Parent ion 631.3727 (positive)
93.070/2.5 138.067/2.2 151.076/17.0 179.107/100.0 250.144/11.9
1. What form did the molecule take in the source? [2M+H]+
2. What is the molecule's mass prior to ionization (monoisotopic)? 315.1834
3. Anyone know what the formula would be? C19H25NO3
4. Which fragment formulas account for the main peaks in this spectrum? 250.144 C14H20NO3+; 179.107 C11H15O2+; 151.076 C9H11O2+
5. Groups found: amide, methoxy, benzene ring
6. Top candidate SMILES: COc1ccc(CC(C)NC(=O)C2CC3C=CC2C3)cc1OC
7. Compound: N-[1-(3,4-dimethoxyphenyl)propan-2-yl]bicyclo[2.2.1]hept-5-ene-2-carboxamide
8. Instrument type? Bruker timsTOF Pro 2
9. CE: 60 eV
10. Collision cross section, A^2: 248.1
